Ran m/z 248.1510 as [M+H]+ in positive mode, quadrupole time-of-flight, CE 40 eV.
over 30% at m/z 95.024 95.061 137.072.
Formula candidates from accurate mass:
C12H17N5O (+1.7 ppm), C9H18FN5O2 (-3.0 ppm), C10H22N3O2P (-5.0 ppm), C11H22ClN3O (-5.7 ppm), C11H21NO5 (+7.1 ppm); 7 CHNOPSFCl formulas within 10 ppm
Molecular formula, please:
C12H17N5O
Write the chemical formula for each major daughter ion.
137.072 C7H9N2O+, 95.061 C5H7N2+, 95.024 C4H3N2O+
Elucidated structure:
CC(NC(=O)c1ccn(C(C)C)n1)c1ncc[nH]1
